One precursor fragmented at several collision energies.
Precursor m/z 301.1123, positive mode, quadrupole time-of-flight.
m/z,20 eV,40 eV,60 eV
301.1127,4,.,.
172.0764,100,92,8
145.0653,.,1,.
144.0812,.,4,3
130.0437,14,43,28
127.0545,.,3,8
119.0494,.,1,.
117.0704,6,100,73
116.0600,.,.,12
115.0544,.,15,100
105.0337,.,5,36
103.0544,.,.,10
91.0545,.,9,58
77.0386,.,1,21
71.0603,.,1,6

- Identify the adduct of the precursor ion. [M+H]+
- Which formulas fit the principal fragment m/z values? 172.0764 C11H10NO+; 130.0437 C4H8N3S+; 77.0386 C6H5+
- What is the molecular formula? C15H16N4OS
- Write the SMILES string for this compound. CCc1nnc(SC(C)c2ncc(-c3ccccc3)o2)[nH]1
